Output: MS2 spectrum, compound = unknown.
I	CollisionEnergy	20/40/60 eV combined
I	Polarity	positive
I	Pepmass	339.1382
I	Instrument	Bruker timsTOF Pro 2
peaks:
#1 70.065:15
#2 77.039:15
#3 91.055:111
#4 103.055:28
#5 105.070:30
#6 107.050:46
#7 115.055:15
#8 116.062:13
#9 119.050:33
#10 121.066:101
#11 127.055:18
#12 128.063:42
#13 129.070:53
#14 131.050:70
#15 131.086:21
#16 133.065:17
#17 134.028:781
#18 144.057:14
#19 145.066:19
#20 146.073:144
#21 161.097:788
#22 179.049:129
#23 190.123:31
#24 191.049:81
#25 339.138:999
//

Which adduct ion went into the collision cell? [M+H]+. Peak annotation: 161.097 C11H13O+; 146.073 C10H10O+; 134.028 C4H8NO2S+; 121.066 C8H9O+; 91.055 C7H7+. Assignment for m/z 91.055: C7H7+. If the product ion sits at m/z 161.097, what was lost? C5H10N2O3S. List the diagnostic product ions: 91.055 = benzyl/tropylium. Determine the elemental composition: C16H22N2O4S. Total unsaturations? 7. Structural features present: amide, methoxy, sulfonamide, benzene ring, pyrrolidine. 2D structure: C1CCN(C(=O)CN2CCCS2(=O)=O)C1c1cccc(OC)c1.
